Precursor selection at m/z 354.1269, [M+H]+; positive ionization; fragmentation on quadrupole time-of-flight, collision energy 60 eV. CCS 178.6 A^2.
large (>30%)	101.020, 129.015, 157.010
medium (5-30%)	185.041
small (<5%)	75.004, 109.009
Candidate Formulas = C19H16F5N (-1.9 ppm), C16H17F2N3O4 (+2.6 ppm), C10H19N5O9 (+3.8 ppm), C15H15N9S (+7.1 ppm); 80 CHNOPSFCl formulas within 10 ppm
Formula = C16H17F2N3O4
Smiles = CCOc1ccc(F)c(C(=O)N2CC(O)CC2c2nc(C)no2)c1F
